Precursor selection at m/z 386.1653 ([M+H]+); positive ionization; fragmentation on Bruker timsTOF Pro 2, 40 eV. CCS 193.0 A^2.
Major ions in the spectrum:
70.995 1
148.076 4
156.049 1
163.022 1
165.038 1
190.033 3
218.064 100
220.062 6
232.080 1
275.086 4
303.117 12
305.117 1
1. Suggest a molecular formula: C19H23N5O2S
2. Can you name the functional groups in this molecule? tertiary amine; benzene ring; morpholine; thiazole
3. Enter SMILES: CCOc1ccc(-c2nc(CN3CCOCC3c3ncnn3C)cs2)cc1
